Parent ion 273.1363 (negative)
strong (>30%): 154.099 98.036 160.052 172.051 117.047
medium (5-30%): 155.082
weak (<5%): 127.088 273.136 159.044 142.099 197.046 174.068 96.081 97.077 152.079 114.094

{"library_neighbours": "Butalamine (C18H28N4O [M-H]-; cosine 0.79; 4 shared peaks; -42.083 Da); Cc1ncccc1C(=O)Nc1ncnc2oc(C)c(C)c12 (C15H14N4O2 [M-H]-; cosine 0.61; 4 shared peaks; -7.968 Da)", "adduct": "[M-H]-", "formula": "C14H18N4O2", "fragments": "172.051 C9H6N3O-; 160.052 C8H6N3O-; 127.088 C6H11N2O-; 117.047 C7H5N2-; 98.036 C3H4N3O-", "smiles": "n1oc(NCC(=O)NC(C)(C)C)nc1-c1ccccc1", "name": "N-tert-butyl-2-[(3-phenyl-1,2,4-oxadiazol-5-yl)amino]acetamide", "instrument": "Bruker timsTOF Pro 2", "collision_energy": "40 eV", "ccs": "173.6"}
